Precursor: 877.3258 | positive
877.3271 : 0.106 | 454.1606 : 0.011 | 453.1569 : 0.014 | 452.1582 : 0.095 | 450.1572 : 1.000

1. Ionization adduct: [2M+Na]+
2. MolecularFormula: C21H25N5O3S
3. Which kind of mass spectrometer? Bruker timsTOF Pro 2
4. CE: 20 eV
5. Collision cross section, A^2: 276.7
